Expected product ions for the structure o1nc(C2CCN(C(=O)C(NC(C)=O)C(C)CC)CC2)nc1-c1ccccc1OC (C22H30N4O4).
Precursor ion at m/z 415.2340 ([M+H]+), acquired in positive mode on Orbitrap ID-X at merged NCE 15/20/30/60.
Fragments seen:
86.0965,"21"
95.0493,"5"
127.0870,"3"
128.1067,"5"
135.0443,"90"
156.1015,"2"
260.1392,"100"
